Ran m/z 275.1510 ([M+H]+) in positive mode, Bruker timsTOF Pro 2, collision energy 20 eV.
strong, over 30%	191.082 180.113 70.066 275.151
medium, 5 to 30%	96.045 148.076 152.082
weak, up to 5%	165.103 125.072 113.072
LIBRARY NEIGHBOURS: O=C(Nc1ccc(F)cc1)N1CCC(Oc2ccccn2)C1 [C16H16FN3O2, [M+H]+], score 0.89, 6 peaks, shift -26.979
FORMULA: C14H18N4O2
DIAGNOSTIC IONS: 70.066 = pyrrolinium (proline/pyrrolidine immonium)
GROUPS: nitrile, urea, pyridine, pyrrolidine
SMILES: CC(C#N)CNC(=O)N1CCC(Oc2ccccn2)C1
